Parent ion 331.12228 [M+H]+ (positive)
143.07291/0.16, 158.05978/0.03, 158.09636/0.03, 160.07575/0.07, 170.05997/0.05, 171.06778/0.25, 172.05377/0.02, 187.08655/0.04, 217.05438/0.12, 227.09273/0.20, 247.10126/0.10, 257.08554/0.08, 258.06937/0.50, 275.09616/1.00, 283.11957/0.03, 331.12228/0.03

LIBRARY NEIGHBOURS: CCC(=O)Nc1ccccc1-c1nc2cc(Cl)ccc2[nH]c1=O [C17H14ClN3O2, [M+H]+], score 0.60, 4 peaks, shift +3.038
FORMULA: C16H18N4O2S
PRECURSOR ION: C16H19N4O2S+
SMILES: CCC(=O)N1c2ccccc2-c2nnc(SC)nc2OC1CC
INSTRUMENT: Orbitrap ID-X
COLLISION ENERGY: 30% (normalized)
